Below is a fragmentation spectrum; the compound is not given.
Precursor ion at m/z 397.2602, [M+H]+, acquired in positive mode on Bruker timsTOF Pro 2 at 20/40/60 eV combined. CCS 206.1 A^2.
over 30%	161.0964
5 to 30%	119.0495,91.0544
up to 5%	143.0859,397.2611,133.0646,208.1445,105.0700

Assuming [M+H]+, what neutral mass results? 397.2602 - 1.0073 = 396.2529 Da.
Taking C23H32N4O2 from the 43 candidates at 10 ppm (+1.0 ppm error, RDBE 10).
Identify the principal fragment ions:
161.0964 C11H13O+, loss of C12H20N4O
119.0495 C8H7O+, loss of C15H26N4O
91.0544 C7H7+, loss of C16H26N4O2; benzyl/tropylium
Which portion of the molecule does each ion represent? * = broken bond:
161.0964 *Cc1ccc2c(c1)CC(C)(C)O2
Candidate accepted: Cc1nn(C)c(C)c1C1C(CNCc2ccc3c(c2)CC(C)(C)O3)CC(=O)N1C, C23H32N4O2.
